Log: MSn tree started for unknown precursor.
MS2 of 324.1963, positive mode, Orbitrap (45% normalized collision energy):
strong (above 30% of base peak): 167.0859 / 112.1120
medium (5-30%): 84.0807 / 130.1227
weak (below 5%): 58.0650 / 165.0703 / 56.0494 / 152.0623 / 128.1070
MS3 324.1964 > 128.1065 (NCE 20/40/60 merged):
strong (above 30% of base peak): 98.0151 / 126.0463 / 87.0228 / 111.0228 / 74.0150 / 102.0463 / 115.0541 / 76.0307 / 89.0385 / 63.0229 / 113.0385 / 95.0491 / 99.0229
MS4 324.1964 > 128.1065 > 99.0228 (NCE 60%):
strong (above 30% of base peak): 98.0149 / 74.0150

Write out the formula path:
C21H26NO2+ -(C14H12O)-> C7H14NO+
Which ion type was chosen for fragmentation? [M+H]+
Proposed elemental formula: C21H25NO2
What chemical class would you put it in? Benzenoids > Benzene and substituted derivatives > Diphenylmethanes
SMILES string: c1ccccc1C(C(=O)OC1CCCN(CC)C1)c1ccccc1
Library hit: piperidolate
